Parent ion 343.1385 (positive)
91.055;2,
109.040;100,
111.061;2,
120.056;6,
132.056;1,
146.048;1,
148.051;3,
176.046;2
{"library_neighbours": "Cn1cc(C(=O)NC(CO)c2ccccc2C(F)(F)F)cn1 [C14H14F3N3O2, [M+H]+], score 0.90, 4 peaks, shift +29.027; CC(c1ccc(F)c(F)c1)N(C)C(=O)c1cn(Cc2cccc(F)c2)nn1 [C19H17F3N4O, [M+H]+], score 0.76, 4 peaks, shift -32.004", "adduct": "[M+H]+", "neutral_mass": "342.1304", "candidate_formulas": "C11H27N4O2PS2 (-0.2 ppm), C11H23ClN4O6 (+1.8 ppm), C15H17F3N4O2 (+2.5 ppm), C17H26O3S2 (-3.3 ppm), C13H22N6OS2 (+4.6 ppm); 68 CHNOPSFCl formulas within 10 ppm", "formula": "C15H17F3N4O2", "fragments": "120.056 C6H6N3+", "smiles": "Cn1ccc(-c2cc(C(=O)NC(C3CCCC3)C(F)(F)F)no2)n1", "instrument": "Bruker timsTOF Pro 2", "collision_energy": "60 eV", "ccs": "189.2"}
